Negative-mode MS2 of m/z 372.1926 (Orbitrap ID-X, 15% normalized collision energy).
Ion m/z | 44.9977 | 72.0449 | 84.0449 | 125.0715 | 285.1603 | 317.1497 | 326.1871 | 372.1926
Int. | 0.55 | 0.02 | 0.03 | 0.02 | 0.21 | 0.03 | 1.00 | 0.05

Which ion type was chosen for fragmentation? [M+HCOO]-. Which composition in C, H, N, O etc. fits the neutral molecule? C19H25N3O2. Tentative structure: CCc1onc(C)c1NC(=O)NCC1CCc2ccccc2CC1.
